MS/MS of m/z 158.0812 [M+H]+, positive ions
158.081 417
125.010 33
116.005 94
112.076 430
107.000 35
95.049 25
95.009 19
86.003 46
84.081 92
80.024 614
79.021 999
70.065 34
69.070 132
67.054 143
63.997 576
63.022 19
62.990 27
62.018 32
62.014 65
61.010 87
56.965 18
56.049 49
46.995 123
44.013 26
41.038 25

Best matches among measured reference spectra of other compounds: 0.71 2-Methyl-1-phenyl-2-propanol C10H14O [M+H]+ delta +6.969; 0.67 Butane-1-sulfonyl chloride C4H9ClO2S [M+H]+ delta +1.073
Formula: C7H11NO3
Any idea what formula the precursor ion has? C7H12NO3+
Annotate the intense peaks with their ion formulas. 112.076 C6H10NO+; 69.070 C5H9+; 67.054 C5H7+
Q: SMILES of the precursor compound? O=C1CCCCC(C(=O)O)N1
Name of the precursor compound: 7-oxoazepane-2-carboxylic acid
MS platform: Orbitrap ID-X, MSn scans merged into one pseudo-MS2
Collision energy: NCE 15/20/40/60 merged
